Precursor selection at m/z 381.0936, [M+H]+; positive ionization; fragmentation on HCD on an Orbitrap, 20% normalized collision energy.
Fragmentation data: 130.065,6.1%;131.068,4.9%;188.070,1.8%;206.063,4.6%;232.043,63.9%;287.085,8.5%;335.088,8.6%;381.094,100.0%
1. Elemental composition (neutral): C17H20N2O4S2
2. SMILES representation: COc1cccc(-c2nc(C)c(C(=O)NC(CCSC)C(=O)O)s2)c1
